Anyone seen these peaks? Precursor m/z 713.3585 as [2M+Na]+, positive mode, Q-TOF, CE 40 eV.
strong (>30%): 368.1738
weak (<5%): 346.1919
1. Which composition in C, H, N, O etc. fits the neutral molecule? C22H23N3O
2. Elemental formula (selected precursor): C44H46N6NaO2+
3. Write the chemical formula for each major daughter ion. 368.1738 C22H23N3NaO+
